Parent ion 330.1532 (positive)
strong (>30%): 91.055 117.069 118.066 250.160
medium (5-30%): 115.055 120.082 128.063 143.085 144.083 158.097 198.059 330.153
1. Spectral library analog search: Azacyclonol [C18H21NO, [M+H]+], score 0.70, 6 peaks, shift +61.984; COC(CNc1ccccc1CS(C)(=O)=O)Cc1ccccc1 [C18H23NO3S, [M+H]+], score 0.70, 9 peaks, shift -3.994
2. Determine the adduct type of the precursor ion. [M+H]+
3. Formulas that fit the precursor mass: C19H23NO2S (+3.0 ppm), C13H25F2NO4S (-4.0 ppm), C11H28ClN5S2 (-4.7 ppm), C16H27NO2S2 (-7.3 ppm), C19H20FNO3 (+9.7 ppm); 42 CHNOPSFCl formulas within 10 ppm
4. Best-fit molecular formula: C19H23NO2S
5. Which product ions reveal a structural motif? 91.055 = benzyl/tropylium
6. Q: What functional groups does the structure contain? sulfone, aniline nitrogen, benzene ring
7. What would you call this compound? rac-2-(methanesulfonylmethyl)-N-{2-[(1R,2S)-2-phenylcyclopropyl]ethyl}aniline
8. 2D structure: CS(=O)(=O)Cc1ccccc1NCCC1CC1c1ccccc1
9. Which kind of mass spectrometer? Bruker timsTOF Pro 2
10. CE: 20/40/60 eV combined
11. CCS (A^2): 174.0
